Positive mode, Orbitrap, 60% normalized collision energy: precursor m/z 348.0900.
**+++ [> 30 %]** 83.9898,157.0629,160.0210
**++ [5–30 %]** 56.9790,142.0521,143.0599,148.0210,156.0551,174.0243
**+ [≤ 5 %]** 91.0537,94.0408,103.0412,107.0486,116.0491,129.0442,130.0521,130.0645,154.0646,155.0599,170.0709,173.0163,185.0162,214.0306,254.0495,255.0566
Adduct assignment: [M+H]+. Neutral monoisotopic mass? 347.0841. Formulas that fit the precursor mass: C18H10FN5O2 (+2.5 ppm), C12H20F3NO3S2 (-2.7 ppm), C10H11F6N5O2 (+3.0 ppm), C18H13N5OS (-3.9 ppm), C10H14FN7O4S (+4.4 ppm); 44 CHNOPSFCl formulas within 5 ppm. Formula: C18H13N5OS. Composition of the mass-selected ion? C18H14N5OS+. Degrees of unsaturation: 15. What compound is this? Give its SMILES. O(Cc1nnc2sc(-c3cc4ccccc4[nH]3)nn12)c1ccccc1.
